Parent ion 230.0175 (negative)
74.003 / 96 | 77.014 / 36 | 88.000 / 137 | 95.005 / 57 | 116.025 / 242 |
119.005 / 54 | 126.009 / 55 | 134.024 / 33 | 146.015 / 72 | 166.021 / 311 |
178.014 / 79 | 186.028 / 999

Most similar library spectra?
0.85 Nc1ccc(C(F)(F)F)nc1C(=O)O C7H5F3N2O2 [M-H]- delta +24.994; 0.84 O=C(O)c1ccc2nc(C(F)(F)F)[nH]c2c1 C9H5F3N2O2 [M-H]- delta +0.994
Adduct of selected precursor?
[M-H]-
Elemental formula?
C8H4F3N3O2
Product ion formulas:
186.028 C7H3F3N3-, 166.021 C7H2F2N3-, 146.015 C7HFN3-, 116.025 C6H2N3-
Parent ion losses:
CO2 (carbon dioxide) to 186.028
Which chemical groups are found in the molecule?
carboxylic acid, pyridine, trifluoromethyl
Structure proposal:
c1ccn2c(C(=O)O)nnc2c1C(F)(F)F
MS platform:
Orbitrap ID-X
CE:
NCE 15/20/60 merged
